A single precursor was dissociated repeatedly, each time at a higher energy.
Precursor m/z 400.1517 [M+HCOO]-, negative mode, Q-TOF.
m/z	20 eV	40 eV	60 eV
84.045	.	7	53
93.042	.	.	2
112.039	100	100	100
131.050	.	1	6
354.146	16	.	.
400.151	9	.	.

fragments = 354.146 C19H20N3O4-, 112.039 C5H6NO2-, 84.045 C4H6NO-
formula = C19H21N3O4
smiles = CNC(=O)C1CC(=O)N(C2CN(C(=O)c3cc4cccc(C)c4o3)C2)C1
